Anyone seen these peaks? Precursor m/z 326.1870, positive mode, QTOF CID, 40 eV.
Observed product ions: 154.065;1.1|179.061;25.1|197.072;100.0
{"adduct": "[M+H]+", "neutral_mass": "325.1790", "formula": "C19H23N3O2", "fragments": "197.072 C12H9N2O+; 179.061 C12H7N2+", "groups": "urea, benzene ring, pyridine, morpholine", "smiles": "CC1CN(C(=O)Nc2cccnc2-c2ccccc2)CC(C)(C)O1", "name": "2,2,6-trimethyl-N-(2-phenylpyridin-3-yl)morpholine-4-carboxamide"}
